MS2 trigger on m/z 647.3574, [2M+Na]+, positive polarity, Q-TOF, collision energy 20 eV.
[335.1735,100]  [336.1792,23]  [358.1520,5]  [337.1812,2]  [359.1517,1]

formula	C19H24N2O2
fragments	335.1735 C19H24N2NaO2+
